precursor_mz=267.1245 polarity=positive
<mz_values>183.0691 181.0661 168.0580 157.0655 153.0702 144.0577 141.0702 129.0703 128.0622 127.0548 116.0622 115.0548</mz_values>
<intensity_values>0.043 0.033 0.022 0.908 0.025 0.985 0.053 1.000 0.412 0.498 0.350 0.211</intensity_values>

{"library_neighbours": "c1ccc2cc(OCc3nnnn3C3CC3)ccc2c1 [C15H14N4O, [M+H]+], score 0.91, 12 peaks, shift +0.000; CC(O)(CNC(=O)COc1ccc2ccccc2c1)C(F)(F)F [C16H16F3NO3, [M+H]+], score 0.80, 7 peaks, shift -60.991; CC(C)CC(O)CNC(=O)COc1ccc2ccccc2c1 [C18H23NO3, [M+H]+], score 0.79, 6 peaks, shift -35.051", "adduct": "[M+H]+", "candidate_formulas": "C15H14N4O (+1.7 ppm), C15H22S2 (+3.5 ppm), C11H22O5S (-5.9 ppm), C11H20ClFN2O2 (-9.4 ppm); 19 CHNOPSFCl formulas within 10 ppm", "formula": "C15H14N4O", "fragments": "157.0655 C11H9O+, 129.0703 C10H9+, 127.0548 C10H7+", "rdbe": "11", "smiles": "c1ccc2c(OCc3nnnn3C3CC3)cccc2c1", "instrument": "Bruker timsTOF Pro 2", "collision_energy": "40 eV", "ccs": "159.9"}
